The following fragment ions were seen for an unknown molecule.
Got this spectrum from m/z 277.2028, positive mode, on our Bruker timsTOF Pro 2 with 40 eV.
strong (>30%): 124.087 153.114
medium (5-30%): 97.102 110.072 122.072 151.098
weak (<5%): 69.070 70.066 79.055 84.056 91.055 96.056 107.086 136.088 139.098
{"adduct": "[M+H]+", "formula": "C15H24N4O", "smiles": "Cc1nc(C2CCN(C(=O)C3CC3CC(C)C)C2)n[nH]1"}
